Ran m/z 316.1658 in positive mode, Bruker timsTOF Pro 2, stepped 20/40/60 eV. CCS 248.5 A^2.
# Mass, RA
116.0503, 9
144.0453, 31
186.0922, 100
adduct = [M+H]+
candidate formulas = C9H23ClFN7O2 (-0.2 ppm), C17H21N3O3 (+0.7 ppm), C8H26N7O2PS (-6.7 ppm); 35 CHNOPSFCl formulas within 10 ppm
formula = C17H21N3O3
precursor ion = C17H22N3O3+
fragments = 186.0922 C12H12NO+; 144.0453 C9H6NO+; 116.0503 C8H6N+
rdbe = 9
smiles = CCCn1cc(C(=O)N2CCOC(C(N)=O)C2)c2ccccc21
